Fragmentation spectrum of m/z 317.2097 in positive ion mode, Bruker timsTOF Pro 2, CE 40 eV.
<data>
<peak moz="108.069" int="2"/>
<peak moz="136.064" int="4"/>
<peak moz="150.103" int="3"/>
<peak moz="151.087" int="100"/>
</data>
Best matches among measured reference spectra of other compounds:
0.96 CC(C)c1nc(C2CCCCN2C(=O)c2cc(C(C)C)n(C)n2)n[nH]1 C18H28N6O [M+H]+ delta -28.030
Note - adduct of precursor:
[M+H]+
Formulas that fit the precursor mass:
C15H28F4O2 (-0.4 ppm), C13H25FN6O2 (+0.4 ppm), C16H24N6O (+4.0 ppm), C20H28O3 (-4.5 ppm), C13H28N6OS (-6.7 ppm); 16 CHNOPSFCl formulas within 10 ppm
Molecular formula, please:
C16H24N6O
Annotate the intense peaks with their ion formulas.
151.087 C8H11N2O+, 150.103 C8H12N3+
Functional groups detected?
amide, piperidine, pyrazole
Best-matching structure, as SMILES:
Cc1nc(C2CCCCN2C(=O)c2cc(C(C)C)n(C)n2)n[nH]1
